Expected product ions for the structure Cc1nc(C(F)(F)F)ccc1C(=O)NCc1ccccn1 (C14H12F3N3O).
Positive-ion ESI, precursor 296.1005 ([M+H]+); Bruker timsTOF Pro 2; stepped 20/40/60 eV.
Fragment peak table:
| m/z | rel. int. | ion |
|---|---|---|
| 92.0497 | 543 | C6H6N+ |
| 110.0404 | 239 |  |
| 113.0202 | 130 |  |
| 140.0313 | 366 |  |
| 160.0375 | 999 | C7H5F3N+ |
| 188.0325 | 587 | C8H5F3NO+ |
| 278.0903 | 349 | C14H11F3N3+ |
| 296.1010 | 816 | C14H13F3N3O+ |
CCS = 167.6
